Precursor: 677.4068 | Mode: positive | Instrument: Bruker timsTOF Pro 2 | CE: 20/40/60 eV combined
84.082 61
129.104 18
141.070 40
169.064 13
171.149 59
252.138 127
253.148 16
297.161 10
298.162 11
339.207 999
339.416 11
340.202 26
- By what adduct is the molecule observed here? [2M+H]+
- What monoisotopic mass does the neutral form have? 338.1994
- Molecular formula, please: C21H26N2O2
- Give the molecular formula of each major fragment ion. 339.207 C21H27N2O2+; 252.138 C17H18NO+; 171.149 C9H19N2O+; 141.070 C11H9+; 84.082 C5H10N+
- Annotated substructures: amide, tertiary amine, benzene ring, morpholine, pyrrolidine
- Give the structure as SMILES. CC1CN(C(=O)Cc2cccc3ccccc23)CC1N1CCOCC1
